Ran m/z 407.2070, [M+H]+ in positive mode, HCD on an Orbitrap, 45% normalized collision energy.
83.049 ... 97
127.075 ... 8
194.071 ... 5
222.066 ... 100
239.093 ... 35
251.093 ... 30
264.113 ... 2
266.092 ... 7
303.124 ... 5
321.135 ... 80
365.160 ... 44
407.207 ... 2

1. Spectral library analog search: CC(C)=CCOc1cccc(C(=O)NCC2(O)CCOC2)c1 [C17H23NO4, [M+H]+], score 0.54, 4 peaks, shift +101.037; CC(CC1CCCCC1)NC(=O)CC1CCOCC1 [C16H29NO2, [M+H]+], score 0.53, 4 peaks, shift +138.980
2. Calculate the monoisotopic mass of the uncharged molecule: 406.2005
3. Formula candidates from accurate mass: C21H28F2N4S (-1.4 ppm), C23H26N4O3 (-1.9 ppm), C15H33ClF2N4O2S (+4.0 ppm), C17H30F4O6 (+4.6 ppm); 52 CHNOPSFCl formulas within 5 ppm
4. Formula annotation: C23H26N4O3
5. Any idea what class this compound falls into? Organoheterocyclic compounds / Piperidines
6. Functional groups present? amide, benzene ring, pyridine, piperidine, imidazole
7. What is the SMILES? CC(C)n1c(-c2cccc(C(=O)N3CCC4(CC3)OCCO4)c2)nc2cccnc21
